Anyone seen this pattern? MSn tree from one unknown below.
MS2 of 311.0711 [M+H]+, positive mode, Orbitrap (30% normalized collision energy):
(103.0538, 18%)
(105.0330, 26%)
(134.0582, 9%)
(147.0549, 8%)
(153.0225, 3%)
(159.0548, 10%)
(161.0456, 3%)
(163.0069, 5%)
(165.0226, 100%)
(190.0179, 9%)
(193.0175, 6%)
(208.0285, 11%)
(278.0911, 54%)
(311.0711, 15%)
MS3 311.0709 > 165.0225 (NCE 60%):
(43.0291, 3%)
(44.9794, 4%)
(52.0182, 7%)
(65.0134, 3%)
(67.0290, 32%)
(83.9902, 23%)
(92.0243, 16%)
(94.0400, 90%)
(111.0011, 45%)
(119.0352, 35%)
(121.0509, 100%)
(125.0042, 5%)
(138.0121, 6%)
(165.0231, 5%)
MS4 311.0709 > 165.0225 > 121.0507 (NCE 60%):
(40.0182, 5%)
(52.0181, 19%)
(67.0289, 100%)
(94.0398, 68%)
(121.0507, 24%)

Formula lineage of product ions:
C14H11N6OS+ -(C8H6N2O)-> C6H5N4S+ -(CS)-> C5H5N4+
{"formula": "C14H10N6OS", "smiles": "c1ccc(-c2nnc(CSc3ncnc4nc[nH]c34)o2)cc1"}
